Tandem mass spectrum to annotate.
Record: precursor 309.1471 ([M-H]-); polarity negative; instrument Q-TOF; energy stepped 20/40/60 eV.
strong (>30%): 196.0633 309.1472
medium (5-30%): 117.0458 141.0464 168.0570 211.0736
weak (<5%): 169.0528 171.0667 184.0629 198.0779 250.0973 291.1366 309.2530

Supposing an [M-H]- ion, M works out to 309.1471 + 1.0073 = 310.1544 Da.
30 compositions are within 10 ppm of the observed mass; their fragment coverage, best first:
C16H18N6O +0.5 ppm, 100%
C14H23N4O2P -4.8 ppm, 90%
C15H22N2O5 +4.9 ppm, 83%
Best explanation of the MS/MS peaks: C16H18N6O (+0.5 ppm, RDBE 11).
Product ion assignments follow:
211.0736 C10H7N6-, loss of C6H10O
196.0633 C10H6N5-, loss of C6H11NO
Q: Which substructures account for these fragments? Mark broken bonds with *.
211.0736 *Nc1ccc2nnc(-c3ccncc3)n2n1
196.0633 *c1ccc2nnc(-c3ccncc3)n2n1
Note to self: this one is CC1COC(CNc2ccc3nnc(-c4ccncc4)n3n2)C1, C16H18N6O.
Why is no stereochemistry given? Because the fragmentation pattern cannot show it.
